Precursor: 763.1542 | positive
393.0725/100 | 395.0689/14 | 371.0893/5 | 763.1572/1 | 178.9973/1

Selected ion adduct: [2M+Na]+
If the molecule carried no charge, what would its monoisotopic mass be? 370.0821
Q: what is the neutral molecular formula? C16H19FN2O3S2
Instrument: Bruker timsTOF Pro 2
Which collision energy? stepped 20/40/60 eV
Collision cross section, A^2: 258.7
